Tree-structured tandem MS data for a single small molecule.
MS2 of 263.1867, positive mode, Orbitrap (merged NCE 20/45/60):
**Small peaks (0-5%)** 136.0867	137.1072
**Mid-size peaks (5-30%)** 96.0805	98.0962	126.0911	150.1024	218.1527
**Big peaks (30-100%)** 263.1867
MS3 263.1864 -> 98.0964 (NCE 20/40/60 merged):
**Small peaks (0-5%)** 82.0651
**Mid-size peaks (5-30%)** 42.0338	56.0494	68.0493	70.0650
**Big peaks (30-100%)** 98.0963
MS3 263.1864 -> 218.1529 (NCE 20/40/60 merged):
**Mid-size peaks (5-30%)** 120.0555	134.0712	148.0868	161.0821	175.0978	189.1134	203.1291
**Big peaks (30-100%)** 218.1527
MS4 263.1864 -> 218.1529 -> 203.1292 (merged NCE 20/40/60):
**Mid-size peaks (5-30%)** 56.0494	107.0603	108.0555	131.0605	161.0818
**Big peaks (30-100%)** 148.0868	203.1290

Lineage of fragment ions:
C14H23N4O+ -(C8H11N3O)-> C6H12N+
1. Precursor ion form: [M+H]+
2. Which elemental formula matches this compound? C14H22N4O
3. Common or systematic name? 5-[(2S,6S)-2,6-Dimethyl-4-(oxetan-3-yl)piperazin-1-yl]pyridin-2-amine
4. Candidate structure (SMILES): n1cc(N2C(C)CN(C3COC3)CC2C)ccc1N
